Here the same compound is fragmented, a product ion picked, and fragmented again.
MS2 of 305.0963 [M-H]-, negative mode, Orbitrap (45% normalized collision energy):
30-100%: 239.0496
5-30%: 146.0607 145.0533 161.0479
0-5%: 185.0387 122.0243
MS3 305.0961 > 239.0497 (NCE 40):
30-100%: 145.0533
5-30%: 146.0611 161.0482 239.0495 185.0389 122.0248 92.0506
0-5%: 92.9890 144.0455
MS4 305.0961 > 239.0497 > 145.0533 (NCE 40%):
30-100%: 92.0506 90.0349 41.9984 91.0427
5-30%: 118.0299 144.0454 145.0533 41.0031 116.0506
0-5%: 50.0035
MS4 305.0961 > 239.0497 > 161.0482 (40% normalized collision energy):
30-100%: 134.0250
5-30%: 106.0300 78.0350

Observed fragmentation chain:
C15H17N2O3S- -(C5H6)-> C10H11N2O3S- -(CH4NO2S)-> C9H7NO-
formula: C15H18N2O3S
smiles: CNS(=O)(=O)c1ccc(NC(=O)C2CC3C=CC2C3)cc1
